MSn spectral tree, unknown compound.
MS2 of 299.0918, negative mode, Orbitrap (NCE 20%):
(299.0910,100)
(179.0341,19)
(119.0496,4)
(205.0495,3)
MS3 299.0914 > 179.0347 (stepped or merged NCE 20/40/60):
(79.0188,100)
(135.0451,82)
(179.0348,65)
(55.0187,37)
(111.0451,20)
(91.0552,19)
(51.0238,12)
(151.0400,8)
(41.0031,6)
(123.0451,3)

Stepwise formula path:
C17H15O5- -(C8H8O)-> C9H7O4-
Adduct	[M-H]-
Formula	C17H16O5
Class	Flavonoids / Flavans
Smiles	Cc1c(O)c(C)c2c(c1O)C(=O)CC(c1ccc(O)cc1)O2
Name	Farrerol
Reported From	Rhododendron dauricum, Rhododendron farrerae, Bauhinia glauca, among others
